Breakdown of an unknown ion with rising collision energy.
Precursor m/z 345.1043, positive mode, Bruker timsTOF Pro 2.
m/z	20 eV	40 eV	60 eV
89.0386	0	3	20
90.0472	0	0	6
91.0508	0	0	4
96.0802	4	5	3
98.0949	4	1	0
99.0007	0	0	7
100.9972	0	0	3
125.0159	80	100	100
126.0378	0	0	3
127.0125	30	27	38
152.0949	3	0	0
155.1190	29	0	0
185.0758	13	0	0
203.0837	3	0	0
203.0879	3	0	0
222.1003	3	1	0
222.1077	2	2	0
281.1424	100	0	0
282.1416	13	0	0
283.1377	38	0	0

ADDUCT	[M+H]+
FORMULA	C15H21ClN2O3S
SMILES	CC(=O)NCC1CCN(S(=O)(=O)Cc2ccccc2Cl)CC1
